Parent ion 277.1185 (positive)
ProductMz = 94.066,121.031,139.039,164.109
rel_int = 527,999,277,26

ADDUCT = [M+H]+
NEUTRAL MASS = 276.1110
FORMULA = C14H16N2O4
GROUPS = carboxylic acid, amide, furan
SMILES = Cc1oc(CNC(=O)c2ccc(C)n2C)cc1C(=O)O
INSTRUMENT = Bruker timsTOF Pro 2
COLLISION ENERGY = 60 eV
CCS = 229.9
